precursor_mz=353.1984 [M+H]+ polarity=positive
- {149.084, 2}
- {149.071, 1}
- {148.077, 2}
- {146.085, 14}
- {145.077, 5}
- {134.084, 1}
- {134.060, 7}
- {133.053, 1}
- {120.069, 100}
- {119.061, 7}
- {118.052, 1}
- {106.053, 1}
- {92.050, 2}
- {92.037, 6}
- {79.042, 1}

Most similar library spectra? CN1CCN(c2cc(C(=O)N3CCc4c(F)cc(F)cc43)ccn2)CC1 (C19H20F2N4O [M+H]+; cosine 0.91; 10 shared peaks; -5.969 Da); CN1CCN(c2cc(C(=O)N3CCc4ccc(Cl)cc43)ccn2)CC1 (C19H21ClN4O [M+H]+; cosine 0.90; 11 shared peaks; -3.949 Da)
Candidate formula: C20H24N4O2
Neutral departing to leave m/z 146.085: C11H15N2O2
Calc. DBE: 11
Structure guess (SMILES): c1cc2c(cc1OC)CCN2C(=O)c1ccnc(N2CCN(C)CC2)c1
Instrument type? Bruker timsTOF Pro 2
Collision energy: 60 eV
CCS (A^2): 193.3
